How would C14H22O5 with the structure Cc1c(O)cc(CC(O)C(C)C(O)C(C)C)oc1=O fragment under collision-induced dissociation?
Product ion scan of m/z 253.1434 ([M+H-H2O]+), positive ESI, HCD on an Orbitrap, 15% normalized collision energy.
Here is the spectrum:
big peaks, over 30% at m/z 113.0958, 141.0545, 235.1330, 253.1434.
mid-size peaks, 5 to 30% at m/z 85.1009, 95.0852, 179.0705, 179.1065.
